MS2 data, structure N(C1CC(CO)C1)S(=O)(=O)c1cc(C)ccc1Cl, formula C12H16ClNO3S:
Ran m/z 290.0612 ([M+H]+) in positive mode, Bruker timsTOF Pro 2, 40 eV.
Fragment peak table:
      M/Z intensity
  89.0393        47
  98.9992        15
 125.0156        69
 127.0150       100
 153.0225        24
CCS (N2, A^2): 159.4
